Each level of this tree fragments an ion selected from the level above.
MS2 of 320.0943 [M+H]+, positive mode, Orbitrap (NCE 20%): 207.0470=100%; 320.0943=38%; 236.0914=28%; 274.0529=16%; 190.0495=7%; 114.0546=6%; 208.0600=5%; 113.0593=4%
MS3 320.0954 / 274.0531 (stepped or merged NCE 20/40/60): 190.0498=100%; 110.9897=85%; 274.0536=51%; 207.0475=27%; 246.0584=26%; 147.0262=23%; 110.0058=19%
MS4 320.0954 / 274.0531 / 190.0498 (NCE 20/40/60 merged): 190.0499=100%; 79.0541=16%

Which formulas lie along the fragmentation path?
C16H18NO4S+, minus C2H6O gives C14H12NO3S+, minus C4H4S gives C10H8NO3+
1. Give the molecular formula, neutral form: C16H17NO4S
2. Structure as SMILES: CCOC(=O)C1=C(N)OC2=C(C(=O)CCC2)C1c1cccs1
